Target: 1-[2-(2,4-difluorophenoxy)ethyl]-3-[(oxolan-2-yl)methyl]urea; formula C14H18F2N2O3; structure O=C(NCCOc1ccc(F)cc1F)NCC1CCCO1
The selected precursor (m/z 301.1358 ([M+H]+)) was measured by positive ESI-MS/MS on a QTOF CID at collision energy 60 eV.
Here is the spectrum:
productMz = [157.049,129.015,127.037,114.028,113.020,109.046,102.092,101.020,100.077,85.066,84.082,83.031,82.067,69.058,67.055]
intensity = [0.02,0.07,0.26,0.23,0.13,0.27,0.30,0.32,0.02,1.00,0.62,0.11,0.05,0.04,0.14]
